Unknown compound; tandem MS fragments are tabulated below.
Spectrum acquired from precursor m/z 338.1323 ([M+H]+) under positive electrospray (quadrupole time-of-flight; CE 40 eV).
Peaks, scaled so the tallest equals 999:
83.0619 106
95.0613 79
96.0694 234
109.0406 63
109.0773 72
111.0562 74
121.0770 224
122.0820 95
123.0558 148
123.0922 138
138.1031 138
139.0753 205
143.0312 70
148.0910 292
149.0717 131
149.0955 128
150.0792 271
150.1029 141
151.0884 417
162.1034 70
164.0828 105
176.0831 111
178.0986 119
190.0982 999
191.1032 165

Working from [M+H]+: M = 338.1323 - 1.0073 = 337.1250 Da.
Mass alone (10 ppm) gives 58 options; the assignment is C16H17F2N3O3, error +3.6 ppm, RDBE 9.
With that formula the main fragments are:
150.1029 C8H12N3+, loss of C8H6F2O3
150.0792 C8H10N2O+, loss of C8H8F2NO2
143.0312 C7H5F2O+, loss of C9H13N3O2
138.1031 C7H12N3+, loss of C9H6F2O3
123.0922 C7H11N2+, loss of C9H7F2NO3
123.0558 C6H7N2O+, loss of C10H11F2NO2
96.0694 C5H8N2+, loss of C11H10F2NO3
83.0619 C4H7N2+, loss of C12H11F2NO3
Assign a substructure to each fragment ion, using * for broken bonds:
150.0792 *C1CCOC1c1nccn1C
143.0312 *COc1ccc(F)cc1F
123.0558 *COC(*)c1nccn1C
96.0694 *C(*)c1nccn1C
Formula C16H17F2N3O3 - structure Cn1ccnc1C1OCCC1NC(=O)COc1ccc(F)cc1F.
